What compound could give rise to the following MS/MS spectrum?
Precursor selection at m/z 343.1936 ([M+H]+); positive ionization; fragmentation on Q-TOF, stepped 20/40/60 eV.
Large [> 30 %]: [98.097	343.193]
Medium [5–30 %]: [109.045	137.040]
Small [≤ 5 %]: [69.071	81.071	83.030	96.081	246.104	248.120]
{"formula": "C19H23FN4O", "smiles": "Cc1ccc(F)c(C(=O)N(Cc2cncnc2)C2CCCNCC2)c1"}
